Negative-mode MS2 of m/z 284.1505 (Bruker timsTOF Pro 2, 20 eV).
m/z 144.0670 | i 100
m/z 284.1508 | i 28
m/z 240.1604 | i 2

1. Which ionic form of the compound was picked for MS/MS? [M-H]-
2. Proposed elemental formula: C14H23NO5
3. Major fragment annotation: 144.0670 C6H10NO3-
4. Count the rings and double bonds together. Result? 4
5. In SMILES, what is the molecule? O=C(CCC1CCC(C)O1)N1CCOCC1CC(=O)O
6. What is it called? 2-{4-[3-(5-methyloxolan-2-yl)propanoyl]morpholin-3-yl}acetic acid
